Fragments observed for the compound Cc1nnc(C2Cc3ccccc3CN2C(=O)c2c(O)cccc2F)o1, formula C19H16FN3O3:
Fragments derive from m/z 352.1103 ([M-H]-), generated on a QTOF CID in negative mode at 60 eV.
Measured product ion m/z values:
less abundant (5-30%) at m/z 91.019 [C6H3O-], 110.018, 153.046, 155.061 [C10H7N2-], 220.077 [C15H10NO-], 247.063, 248.072 [C16H10NO2-].
abundant (30-100%) at m/z 111.026 [C6H4FO-].
Ion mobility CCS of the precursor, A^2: 181.4
